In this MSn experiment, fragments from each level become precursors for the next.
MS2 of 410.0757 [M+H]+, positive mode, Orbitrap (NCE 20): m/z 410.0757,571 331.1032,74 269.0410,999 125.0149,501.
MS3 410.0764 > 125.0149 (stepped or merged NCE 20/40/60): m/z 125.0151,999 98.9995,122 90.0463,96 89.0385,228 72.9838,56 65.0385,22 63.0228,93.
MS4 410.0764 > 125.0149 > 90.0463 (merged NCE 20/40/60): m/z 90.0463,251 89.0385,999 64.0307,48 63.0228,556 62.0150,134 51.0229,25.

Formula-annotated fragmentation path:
C18H21ClN3O2S2+ -(C11H15N3O2S2)-> C7H6Cl+ -(Cl)-> C7H6+
1. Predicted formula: C18H20ClN3O2S2
2. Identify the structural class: Benzene and substituted derivatives / Halobenzenes
3. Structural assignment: Cc1[nH]nc(-c2c(C)sc(C)c2S(=O)(=O)NCc2ccc(Cl)cc2)c1C
4. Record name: N-[(4-CHLOROPHENYL)METHYL]-4-(3,4-DIMETHYL-1H-PYRAZOL-5-YL)-2,5-DIMETHYLTHIOPHENE-3-SULFONAMIDE
